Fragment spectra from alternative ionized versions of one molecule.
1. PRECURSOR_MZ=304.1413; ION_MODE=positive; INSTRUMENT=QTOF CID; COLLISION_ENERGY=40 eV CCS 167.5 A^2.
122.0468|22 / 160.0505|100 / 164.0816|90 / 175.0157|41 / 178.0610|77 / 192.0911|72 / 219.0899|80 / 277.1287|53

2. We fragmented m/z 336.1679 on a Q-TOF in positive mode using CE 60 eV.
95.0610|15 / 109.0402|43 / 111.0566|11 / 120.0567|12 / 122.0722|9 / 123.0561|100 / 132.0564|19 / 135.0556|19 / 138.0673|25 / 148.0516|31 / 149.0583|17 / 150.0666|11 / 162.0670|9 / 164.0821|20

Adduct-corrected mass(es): 335.1602 from 304.1413 as [M+H-CH3OH]+; 335.1606 from 336.1679 as [M+H]+.
Q: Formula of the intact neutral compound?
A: C15H21N5O4
Q: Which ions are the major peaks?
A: from the [M+H]+ precursor, 164.0821 C8H10N3O+; 148.0516 C7H6N3O+; 138.0673 C6H8N3O+; 123.0561 C6H7N2O+; 109.0402 C5H5N2O+
Q: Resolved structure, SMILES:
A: COCc1nn(C)cc1C(=O)NC1COCC1Oc1cnn(C)c1
